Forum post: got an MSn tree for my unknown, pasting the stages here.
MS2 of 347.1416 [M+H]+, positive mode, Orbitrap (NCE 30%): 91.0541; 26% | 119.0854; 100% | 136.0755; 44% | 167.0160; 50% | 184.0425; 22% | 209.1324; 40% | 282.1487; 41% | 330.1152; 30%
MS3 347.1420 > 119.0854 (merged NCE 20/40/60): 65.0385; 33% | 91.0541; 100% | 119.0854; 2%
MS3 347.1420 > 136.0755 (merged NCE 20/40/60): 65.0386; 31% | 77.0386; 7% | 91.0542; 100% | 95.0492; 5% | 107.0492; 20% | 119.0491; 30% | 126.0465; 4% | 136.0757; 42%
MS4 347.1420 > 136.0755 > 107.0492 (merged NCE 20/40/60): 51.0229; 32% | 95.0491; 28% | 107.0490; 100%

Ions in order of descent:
C18H23N2O3S+ -(C9H12N2O3S)-> C9H11+
C18H23N2O3S+ -(C10H13NO2S)-> C8H10NO+ -(CH3N)-> C7H7O+
Q: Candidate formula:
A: C18H22N2O3S
Q: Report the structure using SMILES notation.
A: CCC(C(=O)NCCc1ccc(S(N)(=O)=O)cc1)c1ccccc1
